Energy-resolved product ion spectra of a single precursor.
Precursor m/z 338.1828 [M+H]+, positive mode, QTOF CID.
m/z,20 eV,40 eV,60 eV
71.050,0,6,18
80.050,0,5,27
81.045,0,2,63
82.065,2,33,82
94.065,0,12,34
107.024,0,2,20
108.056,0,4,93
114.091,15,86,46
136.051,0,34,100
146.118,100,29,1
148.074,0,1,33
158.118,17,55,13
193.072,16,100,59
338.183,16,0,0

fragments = 193.072 C8H9N4O2+; 158.118 C8H16NO2+; 146.118 C7H16NO2+; 114.091 C6H12NO+; 94.065 C6H8N+; 82.065 C5H8N+; 80.050 C5H6N+; 71.050 C4H7O+
formula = C15H23N5O4
smiles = COCC1CC(OC)CN1Cc1nc2c(=O)n(C)c(=O)n(C)c2[nH]1
